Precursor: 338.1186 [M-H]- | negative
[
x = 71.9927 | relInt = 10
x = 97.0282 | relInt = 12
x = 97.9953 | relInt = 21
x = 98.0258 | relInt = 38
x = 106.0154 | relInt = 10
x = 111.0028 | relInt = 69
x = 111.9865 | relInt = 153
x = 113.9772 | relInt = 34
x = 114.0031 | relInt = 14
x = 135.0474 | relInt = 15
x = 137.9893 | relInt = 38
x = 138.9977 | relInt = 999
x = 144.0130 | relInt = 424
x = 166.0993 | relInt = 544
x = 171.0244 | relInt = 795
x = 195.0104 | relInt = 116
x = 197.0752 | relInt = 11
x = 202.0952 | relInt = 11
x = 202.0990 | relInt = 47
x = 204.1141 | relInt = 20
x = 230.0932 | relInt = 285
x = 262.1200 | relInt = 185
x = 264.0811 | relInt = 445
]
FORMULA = C15H21N3O4S
FRAGMENTS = 264.0811 C12H14N3O2S-, 144.0130 C5H6NO2S-, 138.9977 C5H3N2OS-, 137.9893 C5H2N2OS-, 111.9865 C4H2NOS-, 111.0028 C4H3N2S-, 98.0258 C4H4NO2-
SMILES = COC(=O)Cc1csc(NC(=O)C(NC(C)=O)C2CCCC2)n1
INSTRUMENT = Bruker timsTOF Pro 2
COLLISION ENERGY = 40 eV
CCS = 187.1
